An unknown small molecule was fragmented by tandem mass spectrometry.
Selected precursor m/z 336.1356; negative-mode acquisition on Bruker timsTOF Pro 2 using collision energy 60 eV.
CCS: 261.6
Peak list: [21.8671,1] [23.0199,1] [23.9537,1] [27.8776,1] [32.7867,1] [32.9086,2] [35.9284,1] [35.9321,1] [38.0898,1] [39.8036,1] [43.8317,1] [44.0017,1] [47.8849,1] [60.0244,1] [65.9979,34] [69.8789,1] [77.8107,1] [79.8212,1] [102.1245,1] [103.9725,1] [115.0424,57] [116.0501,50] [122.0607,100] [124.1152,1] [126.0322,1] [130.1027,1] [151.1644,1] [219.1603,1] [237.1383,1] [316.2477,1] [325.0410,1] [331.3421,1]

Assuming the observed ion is [M-H]-, M is 336.1356 + 1.0073 = 337.1429 Da.
My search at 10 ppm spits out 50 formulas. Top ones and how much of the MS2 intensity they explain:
C10H21FN7O3P +0.4 ppm, 90%
C19H19N3O3 +0.7 ppm, 89%
C9H17F2N9O3 +1.9 ppm, 90%
C16H20FN3O4 -2.7 ppm, 90%
C14H19F4N3O2 +4.6 ppm, 90%
Rather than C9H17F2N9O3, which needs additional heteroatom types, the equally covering C19H19N3O3 is selected (+0.7 ppm, RDBE 12).
Given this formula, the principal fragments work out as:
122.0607 C7H8NO-, loss of C12H10N2O2
116.0501 C8H6N-, loss of C11H12N2O3
115.0424 C8H5N-, loss of C11H13N2O3
Fragment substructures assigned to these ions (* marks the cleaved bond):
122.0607 *c1c(C)cc(C)[nH]c1=O
Result: N-[(4,6-dimethyl-2-oxo-1,2-dihydropyridin-3-yl)methyl]-5-methyl-3-phenyl-1,2-oxazole-4-carboxamide | C19H19N3O3 | Cc1cc(C)c(CNC(=O)c2c(-c3ccccc3)noc2C)c(=O)[nH]1
